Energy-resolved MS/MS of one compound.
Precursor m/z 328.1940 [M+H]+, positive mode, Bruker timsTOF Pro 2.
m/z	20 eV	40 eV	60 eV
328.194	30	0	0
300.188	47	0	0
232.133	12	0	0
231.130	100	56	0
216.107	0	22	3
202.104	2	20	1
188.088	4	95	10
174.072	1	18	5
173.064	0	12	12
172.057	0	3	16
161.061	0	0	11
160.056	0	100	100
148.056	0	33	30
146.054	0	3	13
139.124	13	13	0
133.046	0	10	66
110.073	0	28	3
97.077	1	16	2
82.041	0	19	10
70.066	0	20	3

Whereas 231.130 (C14H16FN2+) is the most intense fragment under gentle conditions, 160.056 (C10H7FN+) prevails under harsh ones.
- What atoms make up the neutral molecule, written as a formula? C18H22FN5
- Structural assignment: CCn1nncc1CN1CCC(c2c[nH]c3ccc(F)cc23)CC1
